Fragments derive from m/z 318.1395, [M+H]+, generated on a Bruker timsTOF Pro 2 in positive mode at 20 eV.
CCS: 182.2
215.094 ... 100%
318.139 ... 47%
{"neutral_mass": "317.1310", "formula": "C15H19N5OS", "precursor_ion": "C15H20N5OS+", "fragments": "215.094 C11H11N4O+", "name": "N-[6-(3,5-dimethyl-1H-pyrazol-1-yl)pyridin-3-yl]thiomorpholine-4-carboxamide", "smiles": "Cc1cc(C)n(-c2ccc(NC(=O)N3CCSCC3)cn2)n1"}
